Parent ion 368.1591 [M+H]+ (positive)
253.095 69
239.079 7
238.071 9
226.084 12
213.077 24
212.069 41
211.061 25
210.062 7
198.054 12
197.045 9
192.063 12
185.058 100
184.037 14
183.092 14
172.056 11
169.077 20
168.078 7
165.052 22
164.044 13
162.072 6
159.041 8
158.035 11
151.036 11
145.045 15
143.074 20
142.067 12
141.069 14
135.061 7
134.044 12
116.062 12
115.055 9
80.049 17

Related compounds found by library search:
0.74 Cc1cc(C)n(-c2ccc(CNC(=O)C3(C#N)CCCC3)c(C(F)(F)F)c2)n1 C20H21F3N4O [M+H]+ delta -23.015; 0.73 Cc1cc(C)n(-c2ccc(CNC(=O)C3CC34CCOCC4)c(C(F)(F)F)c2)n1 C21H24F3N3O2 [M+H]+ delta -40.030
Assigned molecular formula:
C18H20F3N3O2
What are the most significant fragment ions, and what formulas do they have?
253.095 C13H12F3N2+, 212.069 C11H9F3N+, 211.061 C11H8F3N+, 184.037 C9H5F3N+, 80.049 C5H6N+
What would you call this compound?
N-{[4-(3,5-dimethyl-1H-pyrazol-1-yl)-2-(trifluoromethyl)phenyl]methyl}oxolane-2-carboxamide
Enter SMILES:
Cc1cc(C)n(-c2ccc(CNC(=O)C3CCCO3)c(C(F)(F)F)c2)n1
Which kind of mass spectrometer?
Bruker timsTOF Pro 2
CE:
60 eV
Collision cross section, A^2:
191.5
